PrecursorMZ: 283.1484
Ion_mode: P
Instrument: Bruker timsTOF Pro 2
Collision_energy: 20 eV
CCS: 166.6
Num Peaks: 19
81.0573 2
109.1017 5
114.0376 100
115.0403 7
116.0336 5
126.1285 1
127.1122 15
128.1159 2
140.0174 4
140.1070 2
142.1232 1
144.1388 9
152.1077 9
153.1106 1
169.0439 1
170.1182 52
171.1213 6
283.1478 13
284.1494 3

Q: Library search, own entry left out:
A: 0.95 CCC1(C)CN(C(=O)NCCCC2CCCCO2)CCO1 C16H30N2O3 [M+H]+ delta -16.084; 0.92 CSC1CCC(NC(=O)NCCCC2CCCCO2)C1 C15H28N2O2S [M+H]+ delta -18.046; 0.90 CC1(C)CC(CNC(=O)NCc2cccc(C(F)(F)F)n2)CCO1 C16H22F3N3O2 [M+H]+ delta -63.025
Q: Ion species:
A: [M+H]+
Q: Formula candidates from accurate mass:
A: C13H27ClO2S (-3.2 ppm), C14H22N2O2S (+3.3 ppm), C16H20F2O2 (-7.1 ppm), C15H23O3P (+9.4 ppm); 22 CHNOPSFCl formulas within 10 ppm
Q: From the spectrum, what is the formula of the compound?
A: C14H22N2O2S
Q: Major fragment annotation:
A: 170.1182 C9H16NO2+, 152.1077 C9H14NO+, 144.1388 C8H18NO+, 140.0174 C6H6NOS+, 127.1122 C8H15O+, 114.0376 C5H8NS+, 109.1017 C8H13+
Q: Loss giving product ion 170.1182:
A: C5H7NS
Q: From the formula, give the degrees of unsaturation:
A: 5
Q: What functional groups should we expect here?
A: urea; thiophene
Q: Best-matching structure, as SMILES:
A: Cc1cscc1NC(=O)NCCCC1CCCCO1
